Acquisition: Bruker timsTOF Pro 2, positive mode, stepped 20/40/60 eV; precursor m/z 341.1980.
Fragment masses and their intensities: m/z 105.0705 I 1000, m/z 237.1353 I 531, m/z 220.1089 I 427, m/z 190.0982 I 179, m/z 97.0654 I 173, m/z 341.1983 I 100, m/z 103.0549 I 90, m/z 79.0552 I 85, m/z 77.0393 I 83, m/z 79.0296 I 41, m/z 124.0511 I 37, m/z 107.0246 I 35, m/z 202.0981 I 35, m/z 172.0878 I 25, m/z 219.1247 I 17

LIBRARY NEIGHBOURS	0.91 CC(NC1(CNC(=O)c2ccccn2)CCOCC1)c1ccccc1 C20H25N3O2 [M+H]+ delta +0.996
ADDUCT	[M+H]+
FORMULA	C19H24N4O2
PRECURSOR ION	C19H25N4O2+
FRAGMENTS	237.1353 C11H17N4O2+; 220.1089 C11H14N3O2+; 190.0982 C10H12N3O+; 105.0705 C8H9+; 97.0654 C6H9O+
DIAGNOSTIC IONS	77.0393 = phenyl
SMILES	CC(NC1(CNC(=O)c2cnccn2)CCOCC1)c1ccccc1
